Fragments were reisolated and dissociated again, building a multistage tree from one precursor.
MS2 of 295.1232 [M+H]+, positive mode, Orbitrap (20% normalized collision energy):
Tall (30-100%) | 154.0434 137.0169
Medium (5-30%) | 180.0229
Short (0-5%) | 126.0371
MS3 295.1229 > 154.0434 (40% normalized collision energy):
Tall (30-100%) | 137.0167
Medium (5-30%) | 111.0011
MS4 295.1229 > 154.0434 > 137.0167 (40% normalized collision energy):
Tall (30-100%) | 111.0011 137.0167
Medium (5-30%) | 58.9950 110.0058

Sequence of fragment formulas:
C13H19N4O2S+ -(C7H11NO2)-> C6H8N3S+ -(H3N)-> C6H5N2S+
- Proposed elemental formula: C13H18N4O2S
- Structure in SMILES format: O=C(NCc1cn2ccsc2n1)NC1CCC(O)CC1
- Common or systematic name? 1-(4-hydroxycyclohexyl)-3-({imidazo[2,1-b][1,3]thiazol-6-yl}methyl)urea
